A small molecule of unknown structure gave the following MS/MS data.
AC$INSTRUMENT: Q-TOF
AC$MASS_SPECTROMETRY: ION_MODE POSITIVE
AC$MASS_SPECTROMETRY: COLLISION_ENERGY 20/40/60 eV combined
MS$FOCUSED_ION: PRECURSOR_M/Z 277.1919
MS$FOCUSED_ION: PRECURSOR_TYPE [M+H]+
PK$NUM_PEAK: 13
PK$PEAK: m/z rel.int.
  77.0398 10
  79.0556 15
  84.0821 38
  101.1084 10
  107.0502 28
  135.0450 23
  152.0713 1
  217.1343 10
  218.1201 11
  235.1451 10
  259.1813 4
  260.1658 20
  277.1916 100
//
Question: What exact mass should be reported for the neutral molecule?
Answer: 276.1838
Question: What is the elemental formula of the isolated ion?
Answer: C16H25N2O2+
Question: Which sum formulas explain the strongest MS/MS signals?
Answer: 135.0450 C8H7O2+; 107.0502 C7H7O+; 84.0821 C5H10N+
Question: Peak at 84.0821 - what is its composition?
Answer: C5H10N+
Question: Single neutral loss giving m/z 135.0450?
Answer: C8H18N2
Question: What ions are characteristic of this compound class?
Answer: 77.0398 = phenyl
Question: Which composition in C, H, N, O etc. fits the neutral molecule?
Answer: C16H24N2O2
Question: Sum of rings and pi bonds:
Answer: 6
Question: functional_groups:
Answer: amide; primary amine; benzene ring; pyrrolidine
Question: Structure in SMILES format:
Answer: CC(C)Oc1ccccc1CC(=O)N1CCCC1CN
